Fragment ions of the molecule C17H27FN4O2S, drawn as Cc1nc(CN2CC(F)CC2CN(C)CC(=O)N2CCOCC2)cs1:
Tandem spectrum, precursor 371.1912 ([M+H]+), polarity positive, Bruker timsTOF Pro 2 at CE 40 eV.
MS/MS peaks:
{"MZ": [213.086, 112.022, 215.083, 193.080, 70.995, 114.018], "y": [100, 89, 6, 5, 5, 4], "label": ["C10H14FN2S+", "", "", "", "", ""]}
